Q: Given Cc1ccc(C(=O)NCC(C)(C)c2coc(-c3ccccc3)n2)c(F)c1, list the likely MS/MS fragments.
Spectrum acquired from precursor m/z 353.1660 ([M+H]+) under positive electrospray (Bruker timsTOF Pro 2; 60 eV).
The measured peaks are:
77.0386	11	C6H5+
83.0293	15
104.0497	2	C7H6N+
105.0338	19	C7H5O+
109.0452	53	C7H6F+
137.0403	100	C8H6FO+
157.0886	2	C11H11N+
